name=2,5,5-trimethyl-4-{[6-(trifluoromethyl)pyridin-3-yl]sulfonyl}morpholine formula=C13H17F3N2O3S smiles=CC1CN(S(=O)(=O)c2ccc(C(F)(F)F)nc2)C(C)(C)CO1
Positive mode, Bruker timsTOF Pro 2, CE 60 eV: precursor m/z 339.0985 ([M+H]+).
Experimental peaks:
174.053 [8]
164.032 [3]
162.041 [7]
147.030 [100]
146.022 [84]
144.026 [8]
143.042 [5]
142.034 [7]
136.038 [8]
135.030 [6]
128.031 [29]
127.023 [74]
126.016 [31]
116.030 [7]
115.024 [10]
101.020 [14]
100.013 [5]
96.025 [26]
78.034 [3]
75.004 [11]
